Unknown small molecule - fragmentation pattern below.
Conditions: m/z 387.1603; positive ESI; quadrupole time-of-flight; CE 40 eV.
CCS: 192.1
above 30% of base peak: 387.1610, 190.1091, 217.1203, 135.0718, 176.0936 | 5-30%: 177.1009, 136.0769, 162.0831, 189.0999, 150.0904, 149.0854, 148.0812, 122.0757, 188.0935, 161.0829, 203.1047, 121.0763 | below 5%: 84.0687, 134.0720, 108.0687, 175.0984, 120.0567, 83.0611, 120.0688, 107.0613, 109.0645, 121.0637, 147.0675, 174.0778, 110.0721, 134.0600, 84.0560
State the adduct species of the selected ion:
[M+H]+
Which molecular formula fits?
C18H22N6O2S
Write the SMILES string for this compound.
Cc1ccc(C)c(S(=O)(=O)N2CCN(c3ccc4nc(C)nn4n3)CC2)c1
Common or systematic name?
1-(2,5-dimethylbenzenesulfonyl)-4-{2-methyl-[1,2,4]triazolo[1,5-b]pyridazin-6-yl}piperazine
